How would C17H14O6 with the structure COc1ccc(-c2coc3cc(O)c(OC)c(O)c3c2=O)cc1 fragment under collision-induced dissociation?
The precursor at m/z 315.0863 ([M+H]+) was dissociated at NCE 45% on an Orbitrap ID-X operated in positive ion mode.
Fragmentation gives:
168.005;2
186.016;3
272.068;2
285.039;9
299.055;10
300.063;100
315.086;8
